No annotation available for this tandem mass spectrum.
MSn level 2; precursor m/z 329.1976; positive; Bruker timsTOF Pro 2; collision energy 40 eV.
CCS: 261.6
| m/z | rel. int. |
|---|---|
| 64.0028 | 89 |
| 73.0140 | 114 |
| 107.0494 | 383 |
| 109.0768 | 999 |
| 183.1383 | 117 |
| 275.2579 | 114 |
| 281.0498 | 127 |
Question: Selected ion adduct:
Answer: [M+H]+
Question: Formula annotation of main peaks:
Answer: 109.0768 C6H9N2+; 107.0494 C7H7O+
Question: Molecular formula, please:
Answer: C18H24N4O2
Question: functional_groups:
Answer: urea; benzene ring; pyrazole
Question: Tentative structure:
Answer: CCOc1ccc(C2CC2NC(=O)NC(C)c2cnn(C)c2)cc1
Question: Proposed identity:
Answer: 3-[(1R,2S)-2-(4-ethoxyphenyl)cyclopropyl]-1-[1-(1-methyl-1H-pyrazol-4-yl)ethyl]urea
